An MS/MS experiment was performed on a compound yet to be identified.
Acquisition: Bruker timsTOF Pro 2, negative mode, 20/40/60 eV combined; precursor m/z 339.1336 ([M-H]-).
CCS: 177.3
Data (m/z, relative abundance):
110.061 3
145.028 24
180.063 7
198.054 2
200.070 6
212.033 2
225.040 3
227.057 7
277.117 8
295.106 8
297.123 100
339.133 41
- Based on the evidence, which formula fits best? C17H19F3N2O2
- What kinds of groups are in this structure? amide, benzene ring, pyrrolidine, trifluoromethyl
- Canonical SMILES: CC(=O)N1CCCC1C(=O)NC1(c2ccc(C(F)(F)F)cc2)CC1
